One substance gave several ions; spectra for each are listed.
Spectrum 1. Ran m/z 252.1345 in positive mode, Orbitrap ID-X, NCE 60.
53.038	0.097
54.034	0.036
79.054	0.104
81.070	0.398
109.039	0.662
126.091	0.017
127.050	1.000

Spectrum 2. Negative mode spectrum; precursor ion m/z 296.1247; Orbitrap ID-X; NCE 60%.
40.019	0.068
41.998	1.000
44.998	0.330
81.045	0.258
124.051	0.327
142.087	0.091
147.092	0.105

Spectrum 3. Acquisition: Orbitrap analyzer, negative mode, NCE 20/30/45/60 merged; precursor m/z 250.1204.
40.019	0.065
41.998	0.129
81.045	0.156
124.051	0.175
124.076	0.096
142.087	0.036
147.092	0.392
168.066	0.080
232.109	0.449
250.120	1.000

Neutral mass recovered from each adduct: 251.1272 from 252.1345 as [M+H]+, 251.1265 from 296.1247 as [M+HCOO]-, 251.1277 from 250.1204 as [M-H]-.
Assigned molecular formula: C12H17N3O3. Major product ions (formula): from the [M+HCOO]- precursor, 142.087 C7H12NO2-; 124.051 C5H6N3O-; 81.045 C4H5N2-; 44.998 CHO2-; 41.998 CNO-. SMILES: Cc1cc(C(=O)NC2CCC(C(=O)O)CC2)n[nH]1.
